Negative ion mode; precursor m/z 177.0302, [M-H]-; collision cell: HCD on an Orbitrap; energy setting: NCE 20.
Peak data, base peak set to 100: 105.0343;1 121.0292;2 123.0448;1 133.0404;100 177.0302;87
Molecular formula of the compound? C8H6N2O3. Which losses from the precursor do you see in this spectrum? CO2 (carbon dioxide) to 133.0404. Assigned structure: O=C(O)c1ccc2[nH][nH]c(=O)c2c1.
